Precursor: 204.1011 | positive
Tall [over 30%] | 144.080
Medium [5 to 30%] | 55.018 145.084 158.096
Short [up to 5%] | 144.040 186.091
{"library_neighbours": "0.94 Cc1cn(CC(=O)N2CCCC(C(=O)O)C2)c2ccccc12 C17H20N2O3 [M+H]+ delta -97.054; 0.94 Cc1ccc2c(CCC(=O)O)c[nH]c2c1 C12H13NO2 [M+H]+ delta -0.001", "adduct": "[M+H]+", "neutral_mass": "203.0946", "candidate_formulas": "C7H14ClN5 (+0.2 ppm), C7H13F4NO (+2.4 ppm), C5H10FN7O (+3.6 ppm), C12H13NO2 (-4.0 ppm)", "formula": "C12H13NO2", "fragments": "186.091 C12H12NO+; 158.096 C11H12N+; 144.080 C10H10N+; 55.018 C3H3O+", "name": "3-(7-methyl-1h-indol-3-yl)propanoic acid", "smiles": "Cc1cccc2c(CCC(=O)O)c[nH]c12", "instrument": "Orbitrap ID-X", "collision_energy": "NCE 30%"}
